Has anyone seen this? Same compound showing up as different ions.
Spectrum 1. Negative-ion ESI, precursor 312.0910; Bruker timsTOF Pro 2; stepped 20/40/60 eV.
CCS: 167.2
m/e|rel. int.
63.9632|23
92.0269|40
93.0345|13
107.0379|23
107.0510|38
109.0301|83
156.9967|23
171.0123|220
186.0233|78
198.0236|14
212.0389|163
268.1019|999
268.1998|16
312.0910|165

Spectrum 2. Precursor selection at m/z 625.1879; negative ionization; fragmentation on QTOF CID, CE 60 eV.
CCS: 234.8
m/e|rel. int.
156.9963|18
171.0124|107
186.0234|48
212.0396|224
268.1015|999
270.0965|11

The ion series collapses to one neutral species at 313.0983 from 312.0910 as [M-H]-, 313.0976 from 625.1879 as [2M-H]-.
Formula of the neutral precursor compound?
C14H19NO5S
Which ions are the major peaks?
from the [2M-H]- precursor, 268.1015 C13H18NO3S-, 212.0396 C9H10NO3S-, 186.0234 C7H8NO3S-, 171.0124 C7H7O3S-
2D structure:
COc1cccc(S(=O)(=O)N2CC(C(=O)O)CCC2C)c1
